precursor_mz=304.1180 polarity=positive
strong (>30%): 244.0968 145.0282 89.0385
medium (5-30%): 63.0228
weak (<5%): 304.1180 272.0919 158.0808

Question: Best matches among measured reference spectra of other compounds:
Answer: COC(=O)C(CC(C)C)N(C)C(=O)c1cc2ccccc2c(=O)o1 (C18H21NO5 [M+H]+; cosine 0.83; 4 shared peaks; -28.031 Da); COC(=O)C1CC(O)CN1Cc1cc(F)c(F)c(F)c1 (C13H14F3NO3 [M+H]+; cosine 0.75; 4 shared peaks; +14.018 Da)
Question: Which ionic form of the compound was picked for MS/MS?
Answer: [M+H]+
Question: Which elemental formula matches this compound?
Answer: C16H17NO5
Question: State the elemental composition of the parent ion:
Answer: C16H18NO5+
Question: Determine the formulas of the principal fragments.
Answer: 244.0968 C14H14NO3+, 145.0282 C9H5O2+, 89.0385 C7H5+
Question: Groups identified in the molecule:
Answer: ester, amide, methoxy, benzene ring, pyrrolidine, furan
Question: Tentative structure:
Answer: COC(=O)C1CC(OC)CN1C(=O)c1cc2ccccc2o1
Question: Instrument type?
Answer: Orbitrap ID-X, MSn scans merged into one pseudo-MS2
Question: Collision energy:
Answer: merged NCE 20/30/40/60
